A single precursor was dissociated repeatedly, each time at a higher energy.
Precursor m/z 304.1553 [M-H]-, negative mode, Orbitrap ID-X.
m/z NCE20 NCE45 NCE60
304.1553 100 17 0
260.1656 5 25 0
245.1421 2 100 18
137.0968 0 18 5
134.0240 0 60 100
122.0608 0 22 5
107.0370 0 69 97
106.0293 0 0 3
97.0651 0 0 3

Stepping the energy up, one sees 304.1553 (C17H22NO4-) lose its lead to 134.0240 (C7H4NO2-).
Formula	C17H23NO4
Smiles	COc1ccc(NC(=O)C2CCC(C)(C(=O)O)C2(C)C)cc1
